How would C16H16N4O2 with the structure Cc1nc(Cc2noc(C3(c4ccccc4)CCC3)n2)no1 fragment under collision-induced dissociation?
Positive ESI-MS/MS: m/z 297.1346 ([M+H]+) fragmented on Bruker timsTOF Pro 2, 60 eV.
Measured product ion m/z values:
[77.039,347]
[91.055,796]
[103.055,999]
[115.055,233]
[116.062,150]
[117.067,119]
[129.070,75]
[131.086,68]
CCS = 165.2
